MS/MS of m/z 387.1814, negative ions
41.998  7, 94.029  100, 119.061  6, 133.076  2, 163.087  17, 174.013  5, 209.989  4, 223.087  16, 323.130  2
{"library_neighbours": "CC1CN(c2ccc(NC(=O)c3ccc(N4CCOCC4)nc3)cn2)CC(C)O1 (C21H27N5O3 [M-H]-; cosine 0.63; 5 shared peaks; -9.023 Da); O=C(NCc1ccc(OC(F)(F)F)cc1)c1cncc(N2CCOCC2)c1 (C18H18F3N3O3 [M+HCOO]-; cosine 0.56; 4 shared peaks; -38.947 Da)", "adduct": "[M-H]-", "neutral_mass": "388.1899", "candidate_formulas": "C23H24N4O2 (-3.2 ppm), C14H31F2N4O2PS (+3.4 ppm), C14H26FN8O2P (-3.5 ppm); 44 CHNOPSFCl formulas within 5 ppm", "formula": "C23H24N4O2", "fragments": "223.087 C14H11N2O-; 163.087 C9H11N2O-; 41.998 CNO-", "diagnostic_ions": "41.998 = cyanate", "smiles": "Cc1ccc(Cc2ccccn2)cc1NC(=O)c1cncc(N2CCOCC2)c1", "instrument": "Orbitrap ID-X", "collision_energy": "NCE 60%"}
